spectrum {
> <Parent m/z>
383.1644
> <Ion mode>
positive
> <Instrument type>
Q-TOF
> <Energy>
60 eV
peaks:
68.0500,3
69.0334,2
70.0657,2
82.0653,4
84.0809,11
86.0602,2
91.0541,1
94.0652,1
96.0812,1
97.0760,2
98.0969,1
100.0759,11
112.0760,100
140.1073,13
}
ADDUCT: [M+H]+
FORMULA: C18H26N2O5S
SMILES: C1COCCN1C1(CNS(=O)(=O)c2cc(C(=O)O)ccc2C(C)C)CC1
